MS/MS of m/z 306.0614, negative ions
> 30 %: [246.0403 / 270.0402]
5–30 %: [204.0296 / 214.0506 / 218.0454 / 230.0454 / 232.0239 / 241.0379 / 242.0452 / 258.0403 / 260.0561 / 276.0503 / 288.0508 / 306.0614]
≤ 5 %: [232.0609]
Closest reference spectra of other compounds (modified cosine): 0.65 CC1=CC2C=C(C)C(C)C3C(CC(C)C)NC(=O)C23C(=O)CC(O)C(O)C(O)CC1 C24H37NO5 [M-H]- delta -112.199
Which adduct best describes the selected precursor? [M-H]-
Suggest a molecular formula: C14H13NO7
For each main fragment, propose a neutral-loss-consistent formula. 288.0508 C14H10NO6-; 270.0402 C14H8NO5-; 246.0403 C12H8NO5-
Chemical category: Organoheterocyclic compounds > Quinolines and derivatives > Benzoquinolines
Biosynthetic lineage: Alkaloids > Tyrosine alkaloids
Q: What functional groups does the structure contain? lactam; phenol; alcohol; benzene ring
Compound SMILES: O=C1NC2C(=CC(O)C(O)C2O)c2cc3c(c(O)c21)OCO3
Substance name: Narciclasine
Instrument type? Orbitrap ID-X
Which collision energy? NCE 30
